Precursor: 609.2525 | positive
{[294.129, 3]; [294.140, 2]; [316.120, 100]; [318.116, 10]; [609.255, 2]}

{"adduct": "[2M+Na]+", "formula": "C13H19N5OS", "instrument": "Bruker timsTOF Pro 2", "collision_energy": "20 eV", "ccs": "230.7"}
